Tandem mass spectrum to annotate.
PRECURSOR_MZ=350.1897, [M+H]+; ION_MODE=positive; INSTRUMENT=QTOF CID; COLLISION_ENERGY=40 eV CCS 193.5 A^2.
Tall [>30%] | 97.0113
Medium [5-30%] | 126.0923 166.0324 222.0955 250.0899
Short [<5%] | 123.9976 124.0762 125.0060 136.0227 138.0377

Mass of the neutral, [M+H]+ basis: 350.1897 - 1.0073 = 349.1824 Da
Mass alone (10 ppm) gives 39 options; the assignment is C18H27N3O2S, error +0.1 ppm, RDBE 7.
Assign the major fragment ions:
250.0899 C13H16NO2S+, loss of C5H12N2
222.0955 C12H16NOS+, loss of C6H12N2O
166.0324 C8H8NOS+, loss of C10H20N2O
126.0923 C7H12NO+, loss of C11H16N2OS
97.0113 C5H5S+, loss of C13H23N3O2
Likely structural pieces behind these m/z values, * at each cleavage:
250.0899 *Cc1ccc(C(=O)N2CCOC3CCCC32)s1
126.0923 *N1CCOC2CCCC21
97.0113 *Cc1ccc(*)s1
Correct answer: CN1CCN(Cc2ccc(C(=O)N3CCOC4CCCC43)s2)CC1 with formula C18H27N3O2S
